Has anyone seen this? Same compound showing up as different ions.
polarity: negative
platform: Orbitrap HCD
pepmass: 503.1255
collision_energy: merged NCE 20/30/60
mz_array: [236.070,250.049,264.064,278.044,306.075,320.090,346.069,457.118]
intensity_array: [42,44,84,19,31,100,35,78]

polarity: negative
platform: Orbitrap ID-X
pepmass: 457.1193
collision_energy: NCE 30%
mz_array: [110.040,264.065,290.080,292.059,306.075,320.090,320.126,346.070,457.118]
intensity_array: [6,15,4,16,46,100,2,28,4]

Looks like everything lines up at 458.1273 from 503.1255 as [M+HCOO]-; 458.1266 from 457.1193 as [M-H]- neutral.
Question: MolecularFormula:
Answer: C26H19FN2O5
Question: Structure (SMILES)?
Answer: c12cc3c(=O)c(C(=O)c4ccccc4)cn(CC(=O)Nc4ccc(F)cc4)c3cc1OCCO2
